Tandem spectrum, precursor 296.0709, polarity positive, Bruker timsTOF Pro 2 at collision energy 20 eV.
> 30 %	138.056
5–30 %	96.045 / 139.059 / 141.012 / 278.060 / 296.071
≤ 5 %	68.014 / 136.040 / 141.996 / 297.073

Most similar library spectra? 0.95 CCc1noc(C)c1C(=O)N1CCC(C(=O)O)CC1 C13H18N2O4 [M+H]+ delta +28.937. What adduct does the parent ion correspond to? [M+H]+. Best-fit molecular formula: C12H13N3O4S. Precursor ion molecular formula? C12H14N3O4S+. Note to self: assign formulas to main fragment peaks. 278.060 C12H12N3O3S+; 138.056 C7H8NO2+; 96.045 C5H6NO+. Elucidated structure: CCc1noc(C)c1C(=O)NCc1nc(C(=O)O)cs1.
